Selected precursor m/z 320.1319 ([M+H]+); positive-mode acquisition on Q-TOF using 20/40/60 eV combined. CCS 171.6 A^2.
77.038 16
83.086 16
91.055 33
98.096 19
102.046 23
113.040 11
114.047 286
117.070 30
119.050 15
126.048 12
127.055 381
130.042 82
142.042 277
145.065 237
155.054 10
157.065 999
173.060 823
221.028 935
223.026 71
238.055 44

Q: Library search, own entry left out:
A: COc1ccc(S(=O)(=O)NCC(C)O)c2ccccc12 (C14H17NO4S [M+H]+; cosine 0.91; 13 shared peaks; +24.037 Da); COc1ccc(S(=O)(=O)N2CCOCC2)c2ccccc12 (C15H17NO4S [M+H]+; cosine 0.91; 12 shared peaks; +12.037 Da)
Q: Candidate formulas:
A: C17H21NO3S (+1.3 ppm), C10H15F6N5 (+4.6 ppm), C9H17F4N5O3 (-6.7 ppm), C14H23Cl2N3O (+8.8 ppm); 40 CHNOPSFCl formulas within 10 ppm
Q: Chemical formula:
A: C17H21NO3S
Q: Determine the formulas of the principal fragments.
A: 221.028 C11H9O3S+, 157.065 C11H9O+, 127.055 C10H7+
Q: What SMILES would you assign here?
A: COc1ccc(S(=O)(=O)NC2CCCCC2)c2ccccc12
